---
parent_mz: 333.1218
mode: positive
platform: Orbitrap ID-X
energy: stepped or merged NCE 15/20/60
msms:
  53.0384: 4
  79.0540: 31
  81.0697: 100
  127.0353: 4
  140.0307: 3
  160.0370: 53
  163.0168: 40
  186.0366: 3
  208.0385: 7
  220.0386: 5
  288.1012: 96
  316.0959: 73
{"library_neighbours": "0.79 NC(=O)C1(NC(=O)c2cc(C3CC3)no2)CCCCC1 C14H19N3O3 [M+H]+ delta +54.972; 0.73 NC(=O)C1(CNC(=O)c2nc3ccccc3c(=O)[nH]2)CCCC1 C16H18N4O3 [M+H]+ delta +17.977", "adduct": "[M+H]+", "formula": "C15H16F4N2O2", "fragments": "316.0959 C15H14F4NO2+; 288.1012 C14H14F4NO+; 220.0386 C9H6F4NO+; 208.0385 C8H6F4NO+; 163.0168 C7H3F4+; 160.0370 C7H5F3N+; 81.0697 C6H9+; 79.0540 C6H7+", "smiles": "NC(=O)C1(CNC(=O)C(F)(F)c2c(F)cccc2F)CCCC1"}
